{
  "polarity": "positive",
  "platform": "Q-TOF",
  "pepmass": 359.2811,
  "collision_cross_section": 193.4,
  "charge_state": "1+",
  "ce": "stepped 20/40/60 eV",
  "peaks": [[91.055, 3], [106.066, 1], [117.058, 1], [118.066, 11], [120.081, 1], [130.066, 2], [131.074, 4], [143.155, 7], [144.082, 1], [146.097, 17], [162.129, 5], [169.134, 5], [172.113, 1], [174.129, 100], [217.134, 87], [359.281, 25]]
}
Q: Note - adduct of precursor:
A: [M+H]+
Q: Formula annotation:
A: C21H34N4O
Q: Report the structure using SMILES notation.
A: CCN(C)CC1CCN(C(=O)NCc2ccccc2N2CCCCC2)C1
